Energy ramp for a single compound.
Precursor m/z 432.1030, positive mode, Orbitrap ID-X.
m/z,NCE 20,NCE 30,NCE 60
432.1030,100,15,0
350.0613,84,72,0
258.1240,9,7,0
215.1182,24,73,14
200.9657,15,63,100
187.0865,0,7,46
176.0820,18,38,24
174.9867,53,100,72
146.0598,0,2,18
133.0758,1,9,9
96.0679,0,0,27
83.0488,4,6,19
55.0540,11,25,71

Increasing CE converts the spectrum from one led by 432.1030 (C19H23BrN5O2+) to one led by 200.9657 (C6H6BrN2O+).
So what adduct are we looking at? [M+H]+. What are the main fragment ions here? 350.0613 C14H17BrN5O+; 215.1182 C13H15N2O+; 200.9657 C6H6BrN2O+; 187.0865 C11H11N2O+; 176.0820 C9H10N3O+; 174.9867 C5H8BrN2+; 146.0598 C9H8NO+; 96.0679 C5H8N2+. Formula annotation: C19H22BrN5O2. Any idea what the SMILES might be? CC(=NNC(=O)c1c(Br)c(C)nn1C)c1cccc(NC(=O)C2CCC2)c1. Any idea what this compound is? N-(3-{N-[(4-bromo-1,3-dimethyl-1H-pyrazol-5-yl)carbonyl]ethanehydrazonoyl}phenyl)cyclobutanecarboxamide.
